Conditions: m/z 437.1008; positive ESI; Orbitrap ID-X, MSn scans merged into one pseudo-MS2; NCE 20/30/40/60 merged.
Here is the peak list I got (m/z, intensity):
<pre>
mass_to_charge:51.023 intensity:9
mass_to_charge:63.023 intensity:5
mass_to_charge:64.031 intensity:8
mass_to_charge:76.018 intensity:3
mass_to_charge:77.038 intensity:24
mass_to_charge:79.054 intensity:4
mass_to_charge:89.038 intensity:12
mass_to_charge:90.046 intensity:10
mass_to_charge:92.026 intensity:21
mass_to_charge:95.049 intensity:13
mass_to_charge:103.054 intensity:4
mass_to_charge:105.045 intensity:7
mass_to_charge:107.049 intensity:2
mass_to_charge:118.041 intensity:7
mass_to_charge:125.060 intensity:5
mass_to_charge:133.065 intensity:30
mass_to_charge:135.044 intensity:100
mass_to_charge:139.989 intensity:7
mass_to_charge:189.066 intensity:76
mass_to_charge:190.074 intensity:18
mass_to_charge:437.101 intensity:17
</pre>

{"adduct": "[M+H]+", "candidate_formulas": "C22H17ClN4O4 (-0.7 ppm), C20H13FN6O5 (+0.9 ppm), C12H18Cl2F4N8O (+4.2 ppm), C14H22FN6O3PS2 (+4.3 ppm); 159 CHNOPSFCl formulas within 5 ppm", "formula": "C22H17ClN4O4", "fragments": "189.066 C10H9N2O2+, 135.044 C8H7O2+, 95.049 C6H7O+, 89.038 C7H5+, 77.038 C6H5+", "name": "2-CHLORO-N-(4-{[5-(4-METHOXYPHENYL)-1,3,4-OXADIAZOL-2-YL]METHOXY}PHENYL)PYRIDINE-3-CARBOXAMIDE", "smiles": "c1ccnc(Cl)c1C(=O)Nc1ccc(OCc2nnc(-c3ccc(OC)cc3)o2)cc1"}
